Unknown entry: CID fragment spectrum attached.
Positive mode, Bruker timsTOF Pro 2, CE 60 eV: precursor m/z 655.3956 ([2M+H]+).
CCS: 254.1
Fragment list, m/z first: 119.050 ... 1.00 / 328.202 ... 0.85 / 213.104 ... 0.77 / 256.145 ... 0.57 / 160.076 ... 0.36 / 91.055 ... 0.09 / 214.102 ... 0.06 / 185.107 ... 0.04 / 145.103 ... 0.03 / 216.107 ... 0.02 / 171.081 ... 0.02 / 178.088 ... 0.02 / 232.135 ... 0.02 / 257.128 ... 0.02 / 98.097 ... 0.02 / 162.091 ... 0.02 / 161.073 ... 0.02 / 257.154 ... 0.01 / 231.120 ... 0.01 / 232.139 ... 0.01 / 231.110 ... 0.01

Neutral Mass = 327.1947
Diagnostic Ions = 91.055 = benzyl/tropylium
Formula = C19H25N3O2
Smiles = Cc1cc(C)n(Cc2cccc(C(=O)N3CCOCC3(C)C)c2)n1
